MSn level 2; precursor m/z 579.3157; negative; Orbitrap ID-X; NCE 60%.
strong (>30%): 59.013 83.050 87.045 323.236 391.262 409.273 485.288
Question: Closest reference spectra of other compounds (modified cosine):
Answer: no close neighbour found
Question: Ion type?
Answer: [M+HCOO]-
Question: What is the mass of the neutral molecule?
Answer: 534.3193
Question: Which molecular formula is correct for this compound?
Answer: C30H46O8
Question: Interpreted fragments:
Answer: 485.288 C29H41O6-, 87.045 C4H7O2-, 59.013 C2H3O2-
Question: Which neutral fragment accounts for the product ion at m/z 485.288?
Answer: C2H6O4
Question: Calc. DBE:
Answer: 8
Question: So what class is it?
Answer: Prenol lipids / Sesterterpenoids
Question: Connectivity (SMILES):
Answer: C1(C)(CO)CC(O)C2(C(=O)O)CCC34CC3(C=CC3C5(C)C(O)C(O)C(O)C(C)(CO)C5CCC34C)C2C1
